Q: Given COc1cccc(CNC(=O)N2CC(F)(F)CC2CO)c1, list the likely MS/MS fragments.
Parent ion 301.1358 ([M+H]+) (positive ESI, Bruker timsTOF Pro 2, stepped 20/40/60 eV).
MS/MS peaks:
**abundant (over 30%)** 120.0624 [C5H8F2N+] 138.0730 [C5H10F2NO+]
**less abundant (5 to 30%)** 80.0494 91.0545 [C7H7+] 100.0559 [C5H7FN+] 121.0652 [C8H9O+] 301.1355 [C14H19F2N2O3+]
**low abundance (up to 5%)** 74.0400 [C3H5FN+] 77.0384 [C6H5+] 78.0462 [C6H6+] 118.0665 [C5H9FNO+]
